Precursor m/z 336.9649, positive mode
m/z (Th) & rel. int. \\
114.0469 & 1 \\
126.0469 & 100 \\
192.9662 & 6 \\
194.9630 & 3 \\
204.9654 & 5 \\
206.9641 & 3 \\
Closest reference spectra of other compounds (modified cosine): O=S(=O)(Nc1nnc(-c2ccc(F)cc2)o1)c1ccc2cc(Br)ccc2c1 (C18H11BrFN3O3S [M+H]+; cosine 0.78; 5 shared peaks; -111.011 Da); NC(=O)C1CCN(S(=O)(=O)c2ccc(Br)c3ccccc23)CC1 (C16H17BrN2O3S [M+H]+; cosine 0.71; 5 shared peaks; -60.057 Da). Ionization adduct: [M+H]+. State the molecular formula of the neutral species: C13H9BrN2O2S. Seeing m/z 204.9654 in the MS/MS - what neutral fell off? C3H4N2O2S. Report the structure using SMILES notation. O=S(=O)(c1ccc(Br)c2ccccc12)n1cccn1. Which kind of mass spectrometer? Bruker timsTOF Pro 2. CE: 60 eV. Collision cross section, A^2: 159.8.
